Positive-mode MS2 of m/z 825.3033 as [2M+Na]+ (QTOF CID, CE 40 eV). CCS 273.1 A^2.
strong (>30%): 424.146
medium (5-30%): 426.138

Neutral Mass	401.1555
Formula	C16H27N5O3S2
